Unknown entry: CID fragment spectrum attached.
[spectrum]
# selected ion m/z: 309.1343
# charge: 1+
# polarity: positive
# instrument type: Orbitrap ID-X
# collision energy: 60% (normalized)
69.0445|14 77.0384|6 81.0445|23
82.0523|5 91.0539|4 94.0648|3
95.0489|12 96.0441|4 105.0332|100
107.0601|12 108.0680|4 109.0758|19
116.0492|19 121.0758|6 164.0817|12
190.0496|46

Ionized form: [M+H]+. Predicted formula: C17H16N4O2. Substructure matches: amide; benzene ring; imidazole. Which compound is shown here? 3-{3-[(1H-imidazol-1-yl)methyl]azetidine-1-carbonyl}-5-phenyl-1,2-oxazole. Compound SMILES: O=C(c1cc(-c2ccccc2)on1)N1CC(Cn2ccnc2)C1.
